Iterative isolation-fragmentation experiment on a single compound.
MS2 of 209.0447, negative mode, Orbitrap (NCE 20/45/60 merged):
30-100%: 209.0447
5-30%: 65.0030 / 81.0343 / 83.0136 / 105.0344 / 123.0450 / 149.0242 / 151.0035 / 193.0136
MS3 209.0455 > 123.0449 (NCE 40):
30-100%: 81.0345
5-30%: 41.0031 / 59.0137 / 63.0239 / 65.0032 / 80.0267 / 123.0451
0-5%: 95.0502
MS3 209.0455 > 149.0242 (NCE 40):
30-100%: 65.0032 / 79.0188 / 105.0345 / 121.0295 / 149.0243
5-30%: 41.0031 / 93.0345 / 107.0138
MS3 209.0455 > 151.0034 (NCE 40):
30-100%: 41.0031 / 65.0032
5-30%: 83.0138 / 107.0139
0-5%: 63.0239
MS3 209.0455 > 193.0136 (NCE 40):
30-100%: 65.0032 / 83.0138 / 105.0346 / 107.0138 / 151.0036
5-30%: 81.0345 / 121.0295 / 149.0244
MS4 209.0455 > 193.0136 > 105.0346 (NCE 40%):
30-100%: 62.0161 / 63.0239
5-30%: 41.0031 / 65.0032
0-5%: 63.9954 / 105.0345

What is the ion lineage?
C10H9O5- -(C3H2O3)-> C7H7O2-
C10H9O5- -(C2H4O2)-> C8H5O3-
C10H9O5- -(C3H6O)-> C7H3O4-
C10H9O5- -(CH4)-> C9H5O5- -(C2O4)-> C7H5O-
adduct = [M-H]-
formula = C10H10O5
np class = Polyketides; Phloroglucinols; Acyl phloroglucinols
smiles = C(C)(=O)c1c(O)cc(O)c(C(C)=O)c1O
name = 2,4-Diacetylphloroglucinol
main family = Pseudomonadaceae
